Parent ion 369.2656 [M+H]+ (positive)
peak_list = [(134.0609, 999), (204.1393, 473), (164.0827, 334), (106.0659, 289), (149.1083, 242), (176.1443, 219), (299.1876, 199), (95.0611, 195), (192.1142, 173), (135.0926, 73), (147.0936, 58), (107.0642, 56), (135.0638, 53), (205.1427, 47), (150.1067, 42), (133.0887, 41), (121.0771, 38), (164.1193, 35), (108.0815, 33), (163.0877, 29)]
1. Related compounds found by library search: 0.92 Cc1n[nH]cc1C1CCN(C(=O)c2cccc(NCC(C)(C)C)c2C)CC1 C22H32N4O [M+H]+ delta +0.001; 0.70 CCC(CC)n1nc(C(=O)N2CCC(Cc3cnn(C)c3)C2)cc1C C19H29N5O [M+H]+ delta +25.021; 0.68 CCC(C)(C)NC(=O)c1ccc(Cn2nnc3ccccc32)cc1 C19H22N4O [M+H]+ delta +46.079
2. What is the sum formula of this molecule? C22H32N4O
3. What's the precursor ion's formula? C22H33N4O+
4. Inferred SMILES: Cc1c(NC(C)C(C)C)cccc1C(=O)N1CCC(c2cnn(C)c2)CC1
5. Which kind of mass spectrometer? Bruker timsTOF Pro 2
6. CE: 40 eV
7. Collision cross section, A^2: 203.7
